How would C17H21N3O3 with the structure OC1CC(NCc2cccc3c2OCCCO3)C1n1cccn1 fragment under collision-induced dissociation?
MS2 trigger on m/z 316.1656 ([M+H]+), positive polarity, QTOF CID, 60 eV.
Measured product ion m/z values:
<77.0387, 744>; <79.0544, 357>; <91.0547, 178>; <105.0340, 260>; <107.0496, 177>; <115.0547, 143>; <123.0443, 204>; <135.0446, 999>
Ion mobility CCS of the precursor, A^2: 173.9
